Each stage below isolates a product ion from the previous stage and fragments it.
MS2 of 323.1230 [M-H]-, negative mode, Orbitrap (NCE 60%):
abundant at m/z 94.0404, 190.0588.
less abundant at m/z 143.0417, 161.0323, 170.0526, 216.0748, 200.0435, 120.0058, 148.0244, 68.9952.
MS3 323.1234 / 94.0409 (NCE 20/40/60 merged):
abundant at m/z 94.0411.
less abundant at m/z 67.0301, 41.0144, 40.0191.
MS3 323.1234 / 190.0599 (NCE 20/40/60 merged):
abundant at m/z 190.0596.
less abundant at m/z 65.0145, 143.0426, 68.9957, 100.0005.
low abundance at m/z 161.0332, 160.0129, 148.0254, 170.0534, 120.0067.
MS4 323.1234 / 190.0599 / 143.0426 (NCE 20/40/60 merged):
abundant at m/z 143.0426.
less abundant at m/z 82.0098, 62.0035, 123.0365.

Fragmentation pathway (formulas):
C14H14F3N6-, minus C10H10F3N3 gives C4H4N3-
C14H14F3N6-, minus C7H7N3 gives C7H7F3N3-, minus CH2FN gives C6H5F2N2-
{"formula": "C14H15F3N6", "smiles": "Cc1nc(N(C)C2CN(c3cnccn3)C2)cc(C(F)(F)F)n1"}
